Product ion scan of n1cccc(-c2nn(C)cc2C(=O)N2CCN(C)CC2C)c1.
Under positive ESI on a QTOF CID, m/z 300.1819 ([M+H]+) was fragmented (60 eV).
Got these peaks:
77.039	32
78.034	21
103.054	25
104.050	25
105.046	15
117.045	17
130.065	30
131.061	33
143.049	16
145.041	19
159.056	21
186.067	100
CCS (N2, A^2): 176.2
